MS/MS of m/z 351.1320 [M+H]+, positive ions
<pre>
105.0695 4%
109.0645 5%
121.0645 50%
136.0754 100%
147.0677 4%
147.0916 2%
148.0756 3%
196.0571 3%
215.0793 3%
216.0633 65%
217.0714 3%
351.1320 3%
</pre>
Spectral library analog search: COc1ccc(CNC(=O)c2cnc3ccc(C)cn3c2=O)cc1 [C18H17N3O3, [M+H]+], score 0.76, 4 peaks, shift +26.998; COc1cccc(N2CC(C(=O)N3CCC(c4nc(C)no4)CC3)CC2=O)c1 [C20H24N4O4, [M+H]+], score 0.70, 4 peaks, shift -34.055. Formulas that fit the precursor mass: C10H20Cl2N10 (-0.6 ppm), C13H23N2O7P (+1.2 ppm), C18H17F3N2O2 (+1.5 ppm), C16H22F3O3P (-3.3 ppm), C21H16F2N2O (+4.7 ppm); 45 CHNOPSFCl formulas within 5 ppm. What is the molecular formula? C18H17F3N2O2. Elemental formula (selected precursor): C18H18F3N2O2+. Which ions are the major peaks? 217.0714 C10H10F3NO+, 216.0633 C10H9F3NO+, 196.0571 C10H8F2NO+, 148.0756 C9H10NO+, 147.0677 C9H9NO+, 136.0754 C8H10NO+, 109.0645 C7H9O+, 105.0695 C8H9+. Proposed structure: COc1cccc(C=NN(C(=O)C(F)(F)F)c2ccc(C)cc2C)c1. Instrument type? Orbitrap ID-X. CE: NCE 30%.
